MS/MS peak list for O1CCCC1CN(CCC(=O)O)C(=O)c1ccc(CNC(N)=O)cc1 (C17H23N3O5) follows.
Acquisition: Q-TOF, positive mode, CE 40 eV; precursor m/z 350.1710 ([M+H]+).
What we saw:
peak M/Z Intensity
1 89.039 36
2 104.050 21
3 114.092 80
4 132.045 345
5 134.061 40
6 160.040 504
7 177.067 999
Ion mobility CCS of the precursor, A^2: 180.2
